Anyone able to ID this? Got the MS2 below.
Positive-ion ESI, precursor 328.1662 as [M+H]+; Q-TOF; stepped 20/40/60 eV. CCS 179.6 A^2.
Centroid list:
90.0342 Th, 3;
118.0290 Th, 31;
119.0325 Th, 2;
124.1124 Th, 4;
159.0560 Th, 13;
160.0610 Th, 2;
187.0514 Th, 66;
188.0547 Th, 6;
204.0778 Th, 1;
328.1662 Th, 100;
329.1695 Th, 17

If [M+H]+ is correct, the neutral compound is 328.1662 - 1.0073 = 327.1589 Da.
Tolerance 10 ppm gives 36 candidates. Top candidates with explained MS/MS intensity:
C11H21N9OS -0.2 ppm, 81%
C15H22FN3O4 -1.6 ppm, 74%
C18H21N3O3 +1.9 ppm, 83%
C13H22ClN7O +4.5 ppm, 72%
Rather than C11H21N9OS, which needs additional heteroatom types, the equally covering C18H21N3O3 is selected (+1.9 ppm, RDBE 10).
How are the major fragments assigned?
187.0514 C10H7N2O2+, loss of C8H15NO
159.0560 C9H7N2O+, loss of C9H15NO2
124.1124 C8H14N+, loss of C10H8N2O3
Bond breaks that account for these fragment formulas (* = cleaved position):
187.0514 *C(=O)c1ccc2c(=O)[nH]c(C)nc2c1
159.0560 *c1ccc2c(=O)[nH]c(C)nc2c1
Answer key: 2-methyl-7-{2-oxa-6-azaspiro[4.5]decane-6-carbonyl}-3,4-dihydroquinazolin-4-one (C18H21N3O3); SMILES Cc1nc2cc(C(=O)N3CCCCC34CCOC4)ccc2c(=O)[nH]1
